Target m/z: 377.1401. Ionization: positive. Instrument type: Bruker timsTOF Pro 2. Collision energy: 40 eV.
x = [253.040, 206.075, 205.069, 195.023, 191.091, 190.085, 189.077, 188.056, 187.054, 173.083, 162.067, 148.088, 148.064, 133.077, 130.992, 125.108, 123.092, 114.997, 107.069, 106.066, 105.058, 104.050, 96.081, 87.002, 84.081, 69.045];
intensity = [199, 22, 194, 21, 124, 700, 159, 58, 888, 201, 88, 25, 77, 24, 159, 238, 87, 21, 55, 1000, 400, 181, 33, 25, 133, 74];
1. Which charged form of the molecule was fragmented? [M+H]+
2. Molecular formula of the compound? C16H20N6O3S
3. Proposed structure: Cc1c(NS(=O)(=O)c2cn(CC(C)C)cn2)cccc1-n1cn[nH]c1=O
